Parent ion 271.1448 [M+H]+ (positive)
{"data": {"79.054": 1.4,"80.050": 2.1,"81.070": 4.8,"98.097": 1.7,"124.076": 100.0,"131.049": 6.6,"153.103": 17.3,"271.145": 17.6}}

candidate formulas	C8H20ClFN6O (+1.5 ppm), C16H18N2O2 (+2.6 ppm), C10H20F2N2O4 (-5.9 ppm), C9H15FN8O (+8.3 ppm); 19 CHNOPSFCl formulas within 10 ppm
formula	C16H18N2O2
fragments	153.103 C8H13N2O+, 131.049 C9H7O+, 124.076 C7H10NO+, 81.070 C6H9+
rdbe	9
smiles	O=C(NCc1coc2ccccc12)N1CC2CCC1C2
name	N-[(1-benzofuran-3-yl)methyl]-2-azabicyclo[2.2.1]heptane-2-carboxamide
instrument	Bruker timsTOF Pro 2
collision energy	20 eV
ccs	162.9
